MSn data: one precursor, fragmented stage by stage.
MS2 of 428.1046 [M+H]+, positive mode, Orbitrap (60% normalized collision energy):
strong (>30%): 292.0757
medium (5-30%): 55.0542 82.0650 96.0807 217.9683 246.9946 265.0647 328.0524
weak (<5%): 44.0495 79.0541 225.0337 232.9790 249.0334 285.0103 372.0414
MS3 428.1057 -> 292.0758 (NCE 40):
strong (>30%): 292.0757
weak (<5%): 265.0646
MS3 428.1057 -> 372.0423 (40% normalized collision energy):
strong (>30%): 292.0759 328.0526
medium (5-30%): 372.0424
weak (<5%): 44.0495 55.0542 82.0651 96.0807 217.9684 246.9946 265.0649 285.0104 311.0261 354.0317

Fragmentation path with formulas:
C18H21Cl2FN5O2+ -(C5H9ClO2)-> C13H12ClFN5+
C18H21Cl2FN5O2+ -(C4H8)-> C14H13Cl2FN5O2+
1. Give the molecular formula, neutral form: C18H20Cl2FN5O2
2. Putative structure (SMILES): CC(C)(C)OC(=O)N1C2CCC1CN(c1nc(Cl)nc3c(F)c(Cl)ncc13)C2
3. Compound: TERT-BUTYL 3-(2,7-DICHLORO-8-FLUOROPYRIDO[4,3-D]PYRIMIDIN-4-YL)-3,8-DIAZABICYCLO[3.2.1]OCTANE-8-CARBOXYLATE
